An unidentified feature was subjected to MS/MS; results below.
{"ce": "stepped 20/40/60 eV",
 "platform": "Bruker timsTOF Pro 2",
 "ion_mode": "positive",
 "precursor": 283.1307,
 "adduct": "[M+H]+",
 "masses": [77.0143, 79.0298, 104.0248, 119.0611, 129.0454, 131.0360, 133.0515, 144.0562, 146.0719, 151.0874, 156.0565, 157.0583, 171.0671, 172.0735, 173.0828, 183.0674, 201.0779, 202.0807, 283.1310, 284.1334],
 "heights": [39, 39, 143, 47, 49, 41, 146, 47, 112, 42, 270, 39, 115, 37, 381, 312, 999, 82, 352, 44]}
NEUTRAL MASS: 282.1229
PRECURSOR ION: C14H15N6O+
FRAGMENTS: 201.0779 C10H9N4O+; 173.0828 C9H9N4+; 156.0565 C9H6N3+
FORMULA: C14H14N6O
RDBE: 11
GROUPS: nitrile, pyrrolidine
SMILES: N#Cc1nccnc1N1CCC(c2nc(C3CC3)no2)C1
